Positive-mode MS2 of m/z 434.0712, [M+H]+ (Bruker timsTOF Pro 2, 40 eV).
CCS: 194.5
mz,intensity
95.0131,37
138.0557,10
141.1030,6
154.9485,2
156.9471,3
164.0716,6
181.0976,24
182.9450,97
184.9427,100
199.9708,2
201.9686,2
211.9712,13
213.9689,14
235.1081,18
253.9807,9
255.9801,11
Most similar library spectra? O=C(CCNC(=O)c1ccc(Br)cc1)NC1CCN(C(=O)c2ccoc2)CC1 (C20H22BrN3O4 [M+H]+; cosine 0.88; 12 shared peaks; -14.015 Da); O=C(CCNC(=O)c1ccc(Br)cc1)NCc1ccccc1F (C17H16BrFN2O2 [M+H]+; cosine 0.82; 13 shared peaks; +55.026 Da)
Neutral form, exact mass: 433.0637
Elemental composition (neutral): C19H20BrN3O4
Elucidated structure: O=C(NCCC(=O)N1CCN(C(=O)c2ccoc2)CC1)c1ccc(Br)cc1
Give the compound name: 4-bromo-N-{3-[4-(furan-3-carbonyl)piperazin-1-yl]-3-oxopropyl}benzamide
